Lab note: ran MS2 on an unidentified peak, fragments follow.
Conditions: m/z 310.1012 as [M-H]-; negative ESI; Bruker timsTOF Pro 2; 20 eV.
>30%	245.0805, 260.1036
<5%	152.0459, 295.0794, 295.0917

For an [M-H]- ion, the uncharged species has mass 310.1012 + 1.0073 = 311.1085 Da.
Only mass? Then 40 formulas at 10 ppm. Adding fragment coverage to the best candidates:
C14H15F2N3O3 +1.1 ppm, 100%
C12H17F4N3S +1.8 ppm, 100%
C12H12F3N7 -6.9 ppm, 100%
No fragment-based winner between C14H15F2N3O3 and C12H12F3N7; C14H15F2N3O3 is assigned (+1.1 ppm, RDBE 8).
Candidate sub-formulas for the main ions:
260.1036 C13H14N3O3-, loss of CF2
245.0805 C12H11N3O3-, loss of C2H3F2
Candidate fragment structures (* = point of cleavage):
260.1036 *Oc1ccccc1C(=O)Nc1c(C)nn(C)c1OC
These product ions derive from C(=O)(Nc1c(C)nn(C)c1OC)c1ccccc1OC(F)F, molecular formula C14H15F2N3O3.
